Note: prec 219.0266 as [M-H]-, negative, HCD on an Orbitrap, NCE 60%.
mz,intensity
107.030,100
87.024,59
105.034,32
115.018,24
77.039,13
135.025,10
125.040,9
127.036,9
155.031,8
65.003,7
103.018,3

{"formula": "C9H7F3O3", "groups": "carboxylic acid; alcohol; benzene ring; trifluoromethyl", "smiles": "O=C(O)C(O)c1cccc(C(F)(F)F)c1", "name": "3-(Trifluoromethyl)mandelic acid"}
